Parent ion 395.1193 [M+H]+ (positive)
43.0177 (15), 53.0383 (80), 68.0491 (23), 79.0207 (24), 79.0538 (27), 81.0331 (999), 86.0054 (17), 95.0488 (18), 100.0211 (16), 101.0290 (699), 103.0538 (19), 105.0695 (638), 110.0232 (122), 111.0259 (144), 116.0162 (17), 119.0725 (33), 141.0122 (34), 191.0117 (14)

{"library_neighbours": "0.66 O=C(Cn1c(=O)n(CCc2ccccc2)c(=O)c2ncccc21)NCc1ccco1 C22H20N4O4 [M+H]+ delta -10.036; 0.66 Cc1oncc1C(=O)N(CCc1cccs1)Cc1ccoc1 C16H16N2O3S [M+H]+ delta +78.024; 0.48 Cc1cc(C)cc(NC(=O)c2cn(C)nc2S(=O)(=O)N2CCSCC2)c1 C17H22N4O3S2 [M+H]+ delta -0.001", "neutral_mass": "394.1133", "candidate_formulas": "C15H26Cl2F2O5 (-1.3 ppm), C17H22N4O3S2 (-3.3 ppm), C14H23ClF4N2O2S (+3.9 ppm), C17H19F5N2OS (-4.6 ppm); 93 CHNOPSFCl formulas within 5 ppm", "formula": "C17H22N4O3S2", "name": "1-METHYL-N-(2-PHENYLETHYL)-3-(THIOMORPHOLINE-4-SULFONYL)-1H-PYRAZOLE-4-CARBOXAMIDE", "smiles": "Cn1cc(C(=O)NCCc2ccccc2)c(S(=O)(=O)N2CCSCC2)n1", "instrument": "Orbitrap ID-X", "collision_energy": "NCE 60"}
